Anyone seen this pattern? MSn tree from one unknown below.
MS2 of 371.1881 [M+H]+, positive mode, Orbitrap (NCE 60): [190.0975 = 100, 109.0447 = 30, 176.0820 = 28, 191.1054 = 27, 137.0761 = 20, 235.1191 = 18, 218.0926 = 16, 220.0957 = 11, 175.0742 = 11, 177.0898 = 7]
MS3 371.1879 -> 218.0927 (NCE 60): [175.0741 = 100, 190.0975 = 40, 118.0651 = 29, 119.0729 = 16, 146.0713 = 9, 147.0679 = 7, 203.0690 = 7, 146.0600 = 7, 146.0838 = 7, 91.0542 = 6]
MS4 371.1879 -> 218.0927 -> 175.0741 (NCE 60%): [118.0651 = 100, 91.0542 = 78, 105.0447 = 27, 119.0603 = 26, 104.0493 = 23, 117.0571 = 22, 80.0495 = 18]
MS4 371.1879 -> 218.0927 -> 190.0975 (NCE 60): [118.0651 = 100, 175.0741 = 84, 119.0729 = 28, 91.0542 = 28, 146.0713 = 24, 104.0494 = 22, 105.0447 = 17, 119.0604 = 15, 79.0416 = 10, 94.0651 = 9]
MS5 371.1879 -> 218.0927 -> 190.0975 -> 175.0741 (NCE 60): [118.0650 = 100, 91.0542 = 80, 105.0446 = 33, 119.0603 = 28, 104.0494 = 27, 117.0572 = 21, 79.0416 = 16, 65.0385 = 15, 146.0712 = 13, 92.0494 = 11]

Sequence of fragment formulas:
C20H24FN4O2+ -(C9H12FN)-> C11H12N3O2+ -(C2H3O)-> C9H9N3O+
C20H24FN4O2+ -(C9H12FN)-> C11H12N3O2+ -(CO)-> C10H12N3O+ -(CH3)-> C9H9N3O+
- Based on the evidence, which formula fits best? C20H23FN4O2
- Canonical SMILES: Cc1nc2c(c(C)c1CC(=O)NC(C)(C)c1ccc(F)cc1)c(=O)[nH]n2C
